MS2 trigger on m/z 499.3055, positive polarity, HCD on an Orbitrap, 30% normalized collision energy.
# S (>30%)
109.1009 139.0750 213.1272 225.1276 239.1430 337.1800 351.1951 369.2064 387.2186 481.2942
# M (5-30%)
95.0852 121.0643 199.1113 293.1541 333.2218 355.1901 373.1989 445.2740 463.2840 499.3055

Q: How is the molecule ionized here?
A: [M+H-H2O]+
Q: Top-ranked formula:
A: C30H44O7
Q: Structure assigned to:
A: Ganoderic acid B
Q: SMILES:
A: CC(CC(=O)CC(C)C1CC(=O)C2(C)C3=C(C(=O)CC12C)C1(C)CCC(O)C(C)(C)C1CC3O)C(=O)O
Q: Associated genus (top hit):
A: Ganoderma
